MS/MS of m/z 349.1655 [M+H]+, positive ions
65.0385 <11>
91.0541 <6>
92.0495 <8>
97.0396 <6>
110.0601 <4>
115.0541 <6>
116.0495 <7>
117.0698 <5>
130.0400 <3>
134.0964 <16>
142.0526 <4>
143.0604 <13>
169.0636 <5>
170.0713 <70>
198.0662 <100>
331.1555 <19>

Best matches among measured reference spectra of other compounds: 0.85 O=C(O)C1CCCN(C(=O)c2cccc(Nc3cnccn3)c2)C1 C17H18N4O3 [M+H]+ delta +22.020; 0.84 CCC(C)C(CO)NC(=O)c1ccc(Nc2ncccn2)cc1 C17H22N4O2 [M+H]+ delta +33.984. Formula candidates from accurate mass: C20H20N4O2 (-1.2 ppm), C11H26ClFN4O5 (+1.9 ppm), C15H23F3N4S (-3.8 ppm), C16H29Cl2F3 (-4.6 ppm); 31 CHNOPSFCl formulas within 5 ppm. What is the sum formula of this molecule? C20H20N4O2. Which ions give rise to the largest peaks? 331.1555 C20H19N4O+, 198.0662 C11H8N3O+, 170.0713 C10H8N3+. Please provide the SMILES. CC(NC(=O)c1ccc(Nc2ncccn2)cc1)C(O)c1ccccc1. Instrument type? Orbitrap ID-X, MSn scans merged into one pseudo-MS2. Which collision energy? merged NCE 15/20/40/60.
